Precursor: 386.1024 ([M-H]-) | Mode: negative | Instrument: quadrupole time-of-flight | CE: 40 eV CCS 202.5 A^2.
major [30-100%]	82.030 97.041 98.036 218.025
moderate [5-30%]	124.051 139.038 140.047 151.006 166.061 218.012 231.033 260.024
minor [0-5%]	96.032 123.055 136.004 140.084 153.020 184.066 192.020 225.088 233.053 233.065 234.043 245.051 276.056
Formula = C18H18ClN5O3
Smiles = Cc1cc(NC(=O)N2CCCC(c3nc(-c4ccc(Cl)cc4)no3)C2)no1
